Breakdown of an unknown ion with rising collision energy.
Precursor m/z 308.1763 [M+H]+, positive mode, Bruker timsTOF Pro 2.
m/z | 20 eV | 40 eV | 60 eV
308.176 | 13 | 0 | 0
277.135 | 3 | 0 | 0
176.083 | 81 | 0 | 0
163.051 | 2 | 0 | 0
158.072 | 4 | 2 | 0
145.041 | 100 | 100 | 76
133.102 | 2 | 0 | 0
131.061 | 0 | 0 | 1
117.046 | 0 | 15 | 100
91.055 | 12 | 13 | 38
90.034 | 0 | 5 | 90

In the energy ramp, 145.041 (C8H5N2O+) starts as the base peak and 117.046 (C7H5N2+) ends as it.
- Best-fit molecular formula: C19H21N3O
- Tentative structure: CCC(Cc1ccccc1)N(C)C(=O)c1cccc2cn[nH]c12
